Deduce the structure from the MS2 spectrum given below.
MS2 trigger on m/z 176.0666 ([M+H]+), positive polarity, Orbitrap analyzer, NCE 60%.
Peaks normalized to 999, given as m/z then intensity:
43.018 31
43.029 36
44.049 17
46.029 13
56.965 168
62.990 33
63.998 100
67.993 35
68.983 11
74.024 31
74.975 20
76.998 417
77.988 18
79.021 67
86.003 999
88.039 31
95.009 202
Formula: C5H9N3O4
Name: Guanidinosuccinic acid
Smiles: NC(N)=NC(CC(=O)O)C(=O)O
Reported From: Prunus persica, Malus pumila and 6 more
